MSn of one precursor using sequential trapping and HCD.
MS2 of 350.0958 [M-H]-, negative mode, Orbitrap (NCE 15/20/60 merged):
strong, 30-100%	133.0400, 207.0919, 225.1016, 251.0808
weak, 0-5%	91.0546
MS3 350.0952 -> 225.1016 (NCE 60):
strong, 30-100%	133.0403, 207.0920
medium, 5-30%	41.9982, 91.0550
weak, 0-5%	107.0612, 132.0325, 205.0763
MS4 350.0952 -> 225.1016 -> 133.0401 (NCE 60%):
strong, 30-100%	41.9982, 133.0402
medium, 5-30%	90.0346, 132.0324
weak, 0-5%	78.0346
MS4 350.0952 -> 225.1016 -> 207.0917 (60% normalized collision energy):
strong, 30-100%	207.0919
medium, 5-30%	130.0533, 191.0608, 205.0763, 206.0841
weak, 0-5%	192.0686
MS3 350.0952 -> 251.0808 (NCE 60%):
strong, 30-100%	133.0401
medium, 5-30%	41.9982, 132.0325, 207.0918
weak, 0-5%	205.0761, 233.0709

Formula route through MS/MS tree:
C19H16N3O2S- -(C5H3NOS)-> C14H13N2O- -(C7H8)-> C7H5N2O-
C19H16N3O2S- -(C5H3NOS)-> C14H13N2O- -(H2O)-> C14H11N2-
C19H16N3O2S- -(C4H5NS)-> C15H11N2O2-
1. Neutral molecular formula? C19H17N3O2S
2. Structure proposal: Cc1ccccc1C(=O)Nc1ccccc1NC(=O)Nc1cccs1
